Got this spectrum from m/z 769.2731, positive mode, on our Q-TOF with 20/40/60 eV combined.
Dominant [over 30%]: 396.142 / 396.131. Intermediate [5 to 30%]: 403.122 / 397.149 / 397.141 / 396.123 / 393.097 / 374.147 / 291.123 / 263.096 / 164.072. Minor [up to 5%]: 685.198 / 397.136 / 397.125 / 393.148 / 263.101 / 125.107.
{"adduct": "[2M+Na]+", "formula": "C19H20FN3O4", "precursor_ion": "C38H40F2N6NaO8+", "smiles": "c1(NC(=O)CN(C)C(=O)CN2C(=O)C3CC=CCC3C2=O)cccc(F)c1", "name": "2-[2-(1,3-dioxo-2,3,3a,4,7,7a-hexahydro-1H-isoindol-2-yl)-N-methylacetamido]-N-(3-fluorophenyl)acetamide"}
